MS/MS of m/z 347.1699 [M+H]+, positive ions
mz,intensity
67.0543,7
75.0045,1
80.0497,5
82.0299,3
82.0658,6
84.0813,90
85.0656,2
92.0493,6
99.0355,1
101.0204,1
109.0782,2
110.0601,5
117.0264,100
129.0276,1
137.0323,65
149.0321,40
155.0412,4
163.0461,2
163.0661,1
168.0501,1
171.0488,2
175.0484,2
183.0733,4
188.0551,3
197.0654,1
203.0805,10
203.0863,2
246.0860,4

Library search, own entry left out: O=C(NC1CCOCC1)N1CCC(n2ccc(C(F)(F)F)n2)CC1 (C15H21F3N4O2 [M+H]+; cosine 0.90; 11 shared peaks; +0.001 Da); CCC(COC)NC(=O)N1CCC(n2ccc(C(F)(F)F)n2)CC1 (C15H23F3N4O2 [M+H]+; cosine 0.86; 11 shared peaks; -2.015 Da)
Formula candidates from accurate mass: C14H28F2O5S (+0.2 ppm), C15H21F3N4O2 (+2.8 ppm), C16H30Cl2F2O (-4.5 ppm), C11H28Cl2N6O2 (-7.1 ppm); 57 CHNOPSFCl formulas within 10 ppm
Deduce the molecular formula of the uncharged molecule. C15H21F3N4O2
Do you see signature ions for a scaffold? 84.0813 = tetrahydropyridinium (piperidine type)
Detected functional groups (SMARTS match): urea; piperidine; pyrazole; trifluoromethyl
Assigned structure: O=C(NC1CCCOC1)N1CCC(n2ccc(C(F)(F)F)n2)CC1
Chemical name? N-(oxan-3-yl)-4-[3-(trifluoromethyl)-1H-pyrazol-1-yl]piperidine-1-carboxamide
Instrument: Bruker timsTOF Pro 2
Collision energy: 60 eV
Collision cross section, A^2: 169.9
